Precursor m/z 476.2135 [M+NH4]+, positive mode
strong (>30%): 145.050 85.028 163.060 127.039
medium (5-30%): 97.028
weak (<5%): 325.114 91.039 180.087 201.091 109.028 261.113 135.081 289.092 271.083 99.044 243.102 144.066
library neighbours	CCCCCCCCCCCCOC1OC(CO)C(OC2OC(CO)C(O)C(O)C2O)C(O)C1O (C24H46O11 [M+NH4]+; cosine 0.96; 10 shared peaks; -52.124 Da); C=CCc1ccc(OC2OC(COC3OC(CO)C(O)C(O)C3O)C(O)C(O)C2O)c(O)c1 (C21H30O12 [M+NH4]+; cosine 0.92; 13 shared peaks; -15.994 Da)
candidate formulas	C25H28ClF5 (-0.6 ppm), C20H34ClF3N2S2 (-1.6 ppm), C21H30O11 (+1.9 ppm), C27H32Cl2O2 (+3.8 ppm); 116 CHNOPSFCl formulas within 5 ppm
formula	C21H30O11
fragments	163.060 C6H11O5+; 145.050 C6H9O4+; 127.039 C6H7O3+; 97.028 C5H5O2+; 85.028 C4H5O2+
smiles	C=CCc1ccc(OC2OC(COC3OC(CO)C(O)C(O)C3O)C(O)C(O)C2O)cc1
instrument	Orbitrap ID-X
collision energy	NCE 20
